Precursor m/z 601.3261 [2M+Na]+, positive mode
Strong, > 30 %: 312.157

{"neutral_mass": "289.1678", "formula": "C17H23NO3", "precursor_ion": "C34H46N2NaO6+", "fragments": "312.157 C17H23NNaO3+", "instrument": "Bruker timsTOF Pro 2", "collision_energy": "60 eV", "ccs": "249.3"}
